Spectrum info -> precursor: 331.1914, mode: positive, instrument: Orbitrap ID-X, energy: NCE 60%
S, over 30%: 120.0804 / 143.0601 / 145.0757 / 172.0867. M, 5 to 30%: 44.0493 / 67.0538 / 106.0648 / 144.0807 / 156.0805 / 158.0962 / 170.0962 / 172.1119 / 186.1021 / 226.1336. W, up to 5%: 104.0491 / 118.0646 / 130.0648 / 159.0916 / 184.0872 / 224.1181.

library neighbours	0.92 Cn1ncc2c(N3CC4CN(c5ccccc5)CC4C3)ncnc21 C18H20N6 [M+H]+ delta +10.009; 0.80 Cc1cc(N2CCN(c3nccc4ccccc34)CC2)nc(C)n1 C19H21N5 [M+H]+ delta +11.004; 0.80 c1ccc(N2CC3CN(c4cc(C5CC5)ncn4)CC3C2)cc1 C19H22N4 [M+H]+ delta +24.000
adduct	[M+H]+
formula	C21H22N4
groups	aniline nitrogen, benzene ring, pyrrolidine
smiles	Cc1nc2ccccc2nc1N1CC2CN(c3ccccc3)CC2C1
